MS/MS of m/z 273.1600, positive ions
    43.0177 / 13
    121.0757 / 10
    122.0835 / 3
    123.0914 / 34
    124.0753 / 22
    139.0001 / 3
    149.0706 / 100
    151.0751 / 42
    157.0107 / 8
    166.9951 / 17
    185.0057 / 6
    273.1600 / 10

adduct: [M+H]+
neutral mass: 272.1525
formula: C16H20N2O2
smiles: C(C)(C)c1cc(C(=O)Nc2ccc(C)nc2C)c(C)o1
instrument: Orbitrap ID-X
collision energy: 45% (normalized)
